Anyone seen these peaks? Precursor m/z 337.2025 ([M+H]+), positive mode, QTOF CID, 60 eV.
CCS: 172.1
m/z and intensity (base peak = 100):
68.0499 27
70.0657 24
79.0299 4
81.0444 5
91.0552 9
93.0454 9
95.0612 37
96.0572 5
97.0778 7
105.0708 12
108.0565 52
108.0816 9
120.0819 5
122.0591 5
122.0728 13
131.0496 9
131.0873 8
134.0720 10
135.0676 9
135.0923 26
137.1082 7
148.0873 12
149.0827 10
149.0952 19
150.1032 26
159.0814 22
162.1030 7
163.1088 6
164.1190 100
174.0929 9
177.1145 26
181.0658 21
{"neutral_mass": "336.1950", "formula": "C20H24N4O", "smiles": "Cc1c(C(C)NCc2cnc(N3CCCC3)nc2)oc2ccccc12", "name": "[1-(3-methyl-1-benzofuran-2-yl)ethyl]({[2-(pyrrolidin-1-yl)pyrimidin-5-yl]methyl})amine"}
